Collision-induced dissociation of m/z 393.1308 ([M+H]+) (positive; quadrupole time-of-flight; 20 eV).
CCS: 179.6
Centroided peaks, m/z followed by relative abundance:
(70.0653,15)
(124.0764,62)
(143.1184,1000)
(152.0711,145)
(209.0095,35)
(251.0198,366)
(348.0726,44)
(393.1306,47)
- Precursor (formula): C16H21ClF3N4O2+
- Annotated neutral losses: C2H7N (dimethylamine or ethylamine) to 348.0726
- MolecularFormula: C16H20ClF3N4O2
- Which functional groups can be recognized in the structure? amide, aniline nitrogen, pyridine, pyrrolidine, trifluoromethyl, aryl chloride
- Candidate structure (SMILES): CN(C)C(=O)C1CCCN1C(=O)CCNc1ncc(C(F)(F)F)cc1Cl
